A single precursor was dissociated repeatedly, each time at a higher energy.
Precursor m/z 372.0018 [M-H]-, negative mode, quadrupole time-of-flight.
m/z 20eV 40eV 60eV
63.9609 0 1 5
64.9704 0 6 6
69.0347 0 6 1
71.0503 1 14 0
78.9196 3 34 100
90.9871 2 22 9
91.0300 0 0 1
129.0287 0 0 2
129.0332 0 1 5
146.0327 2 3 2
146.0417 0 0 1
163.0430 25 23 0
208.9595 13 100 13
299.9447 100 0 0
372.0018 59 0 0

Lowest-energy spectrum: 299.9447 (C9H7BrN3O2S-) on top. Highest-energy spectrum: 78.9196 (Br-) on top.
Q: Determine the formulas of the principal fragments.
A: 299.9447 C9H7BrN3O2S-; 163.0430 C6H11O3S-; 90.9871 C2H3O2S-; 78.9196 Br-; 71.0503 C4H7O-
Q: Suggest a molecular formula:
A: C13H16BrN3O3S
Q: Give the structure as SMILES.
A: O=S(=O)(CCOCC1CC1)Nc1ncc2[nH]ccc2c1Br
